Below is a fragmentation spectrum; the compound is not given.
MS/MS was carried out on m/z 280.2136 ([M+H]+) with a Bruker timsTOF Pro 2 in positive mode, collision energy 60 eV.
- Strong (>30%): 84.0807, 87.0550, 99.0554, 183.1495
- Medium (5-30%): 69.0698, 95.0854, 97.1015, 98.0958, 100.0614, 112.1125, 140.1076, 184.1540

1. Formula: C14H25N5O
2. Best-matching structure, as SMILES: CCc1nncn1CCNC(=O)N1CCCC(C)CC1
